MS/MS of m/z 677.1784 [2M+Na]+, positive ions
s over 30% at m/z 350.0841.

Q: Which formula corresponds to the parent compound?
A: C13H12F3N5O2
Q: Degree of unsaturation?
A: 9
Q: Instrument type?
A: Bruker timsTOF Pro 2
Q: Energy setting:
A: 20 eV
Q: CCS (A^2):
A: 231.9
